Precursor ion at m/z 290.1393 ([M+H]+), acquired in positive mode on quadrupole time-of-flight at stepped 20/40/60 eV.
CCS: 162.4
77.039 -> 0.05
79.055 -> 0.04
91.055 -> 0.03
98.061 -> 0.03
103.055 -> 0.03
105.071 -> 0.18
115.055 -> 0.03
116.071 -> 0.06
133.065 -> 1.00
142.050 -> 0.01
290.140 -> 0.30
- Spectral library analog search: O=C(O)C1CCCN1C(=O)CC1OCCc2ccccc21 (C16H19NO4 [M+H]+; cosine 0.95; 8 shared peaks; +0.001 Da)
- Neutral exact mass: 289.1314
- Chemical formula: C16H19NO4
- Precursor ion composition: C16H20NO4+
- Annotated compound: 1-[2-(3,4-dihydro-1H-2-benzopyran-1-yl)acetyl]pyrrolidine-3-carboxylic acid
- Structure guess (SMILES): O=C(O)C1CCN(C(=O)CC2OCCc3ccccc32)C1
